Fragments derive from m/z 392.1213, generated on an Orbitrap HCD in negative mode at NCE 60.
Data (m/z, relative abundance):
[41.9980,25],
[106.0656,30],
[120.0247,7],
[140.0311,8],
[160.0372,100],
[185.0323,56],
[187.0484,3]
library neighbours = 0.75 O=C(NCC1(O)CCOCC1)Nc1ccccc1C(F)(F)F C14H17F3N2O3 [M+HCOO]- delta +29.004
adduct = [M-H]-
formula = C19H18F3N3O3
diagnostic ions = 41.9980 = cyanate
smiles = Cc1ccc(N2CC(CNC(=O)Nc3ccccc3C(F)(F)F)OC2=O)cc1
